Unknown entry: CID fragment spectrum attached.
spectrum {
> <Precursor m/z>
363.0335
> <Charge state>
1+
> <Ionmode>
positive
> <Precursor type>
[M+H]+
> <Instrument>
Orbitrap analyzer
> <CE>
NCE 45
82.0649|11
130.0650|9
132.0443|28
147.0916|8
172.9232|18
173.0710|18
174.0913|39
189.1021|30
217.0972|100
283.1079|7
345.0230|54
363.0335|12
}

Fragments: 345.0230 C16H14BrN2O2+, 217.0972 C12H13N2O2+, 174.0913 C11H12NO+
Neutral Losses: H2O (water) to 345.0230
Formula: C16H15BrN2O3
Groups: amide, lactam, benzene ring, furan, aryl bromide
Smiles: O=C(Nc1cccc(N2CCCCC2=O)c1)c1ccc(Br)o1
